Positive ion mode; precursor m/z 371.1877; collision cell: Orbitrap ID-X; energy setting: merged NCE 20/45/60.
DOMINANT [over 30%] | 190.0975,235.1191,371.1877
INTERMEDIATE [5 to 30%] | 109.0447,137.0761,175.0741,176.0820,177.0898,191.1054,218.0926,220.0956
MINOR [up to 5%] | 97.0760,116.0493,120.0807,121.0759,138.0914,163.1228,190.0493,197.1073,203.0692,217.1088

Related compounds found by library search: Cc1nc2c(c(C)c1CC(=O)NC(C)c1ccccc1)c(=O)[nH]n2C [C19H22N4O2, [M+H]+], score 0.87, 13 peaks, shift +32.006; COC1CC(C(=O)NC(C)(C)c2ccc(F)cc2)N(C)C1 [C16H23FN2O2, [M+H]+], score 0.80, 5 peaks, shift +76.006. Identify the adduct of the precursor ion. [M+H]+. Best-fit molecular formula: C20H23FN4O2. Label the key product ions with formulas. 235.1191 C11H15N4O2+; 190.0975 C10H12N3O+; 176.0820 C9H10N3O+; 137.0761 C9H10F+; 109.0447 C7H6F+. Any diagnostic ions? 109.0447 = fluorobenzyl. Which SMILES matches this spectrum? Cc1nc2c(c(C)c1CC(=O)NC(C)(C)c1ccc(F)cc1)c(=O)[nH]n2C.
